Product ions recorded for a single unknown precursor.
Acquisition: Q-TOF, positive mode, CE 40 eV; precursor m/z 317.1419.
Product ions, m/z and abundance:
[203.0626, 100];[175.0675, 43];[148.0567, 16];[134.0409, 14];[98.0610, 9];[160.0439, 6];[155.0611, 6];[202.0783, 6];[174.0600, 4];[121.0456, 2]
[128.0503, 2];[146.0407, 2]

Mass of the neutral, [M+H]+ basis: 317.1419 - 1.0073 = 316.1346 Da
47 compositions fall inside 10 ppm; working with C16H17FN4O2 (+3.4 ppm; RDBE 10).
Product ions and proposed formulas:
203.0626 C11H8FN2O+, loss of C5H10N2O
175.0675 C10H8FN2+, loss of C6H10N2O2
148.0567 C9H7FN+, loss of C7H11N3O2
134.0409 C8H5FN+, loss of C8H13N3O2
98.0610 C5H8NO+, loss of C11H10FN3O
Possible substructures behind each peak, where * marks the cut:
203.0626 *C(=O)c1cc(-c2cnn(C)c2)ccc1F
175.0675 *c1cc(-c2cnn(C)c2)ccc1F
98.0610 *C1(C)CCNC1=O
We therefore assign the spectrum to N(C(=O)c1cc(-c2cnn(C)c2)ccc1F)C1(C)CCNC1=O, a compound of formula C16H17FN4O2.
